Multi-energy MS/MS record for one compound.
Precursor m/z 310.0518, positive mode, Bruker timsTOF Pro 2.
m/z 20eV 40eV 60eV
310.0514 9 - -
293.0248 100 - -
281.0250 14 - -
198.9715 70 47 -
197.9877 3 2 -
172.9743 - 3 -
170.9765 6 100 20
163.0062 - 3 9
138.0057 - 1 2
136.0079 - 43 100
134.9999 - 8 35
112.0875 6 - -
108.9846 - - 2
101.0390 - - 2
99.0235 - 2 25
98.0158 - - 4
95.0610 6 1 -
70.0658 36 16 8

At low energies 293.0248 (C14H11Cl2N2O+) dominates the spectrum; 136.0079 (C8H5Cl+) does so at high energies.
Question: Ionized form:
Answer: [M+H]+
Question: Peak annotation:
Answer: 293.0248 C14H11Cl2N2O+, 281.0250 C13H11Cl2N2O+, 170.9765 C8H5Cl2+, 136.0079 C8H5Cl+, 134.9999 C8H4Cl+, 99.0235 C8H3+, 70.0658 C4H8N+
Question: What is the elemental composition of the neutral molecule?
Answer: C14H13Cl2N3O
Question: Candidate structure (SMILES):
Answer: NC1(c2noc(C=Cc3cc(Cl)ccc3Cl)n2)CCC1
